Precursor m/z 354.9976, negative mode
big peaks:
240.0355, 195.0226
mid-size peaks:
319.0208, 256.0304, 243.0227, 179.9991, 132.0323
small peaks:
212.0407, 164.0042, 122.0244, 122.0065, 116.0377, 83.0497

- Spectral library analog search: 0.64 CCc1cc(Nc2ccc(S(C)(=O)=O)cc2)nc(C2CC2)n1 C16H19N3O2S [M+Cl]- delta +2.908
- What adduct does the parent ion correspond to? [M+Cl]-
- Neutral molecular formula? C14H12N2O3S2
- Formula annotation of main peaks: 319.0208 C14H11N2O3S2-, 240.0355 C13H8N2OS-, 212.0407 C12H8N2S-
- Rings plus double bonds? 10
- Molecular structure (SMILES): CS(=O)(=O)c1ccc(Nc2nc(-c3ccoc3)cs2)cc1
- Instrument: Orbitrap ID-X
- Which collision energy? NCE 60
